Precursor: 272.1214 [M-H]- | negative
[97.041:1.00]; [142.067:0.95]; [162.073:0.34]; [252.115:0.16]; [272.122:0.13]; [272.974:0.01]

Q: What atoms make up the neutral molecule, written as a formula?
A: C12H17F2N3O2
Q: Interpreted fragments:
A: 252.115 C12H15FN3O2-, 162.073 C7H10F2NO-, 97.041 C4H5N2O-
Q: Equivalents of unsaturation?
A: 5
Q: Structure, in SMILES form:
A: Cc1noc(CCNC(=O)C2CCC(F)(F)CC2)n1
Q: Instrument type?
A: Bruker timsTOF Pro 2
Q: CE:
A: 20 eV
Q: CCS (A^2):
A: 163.5
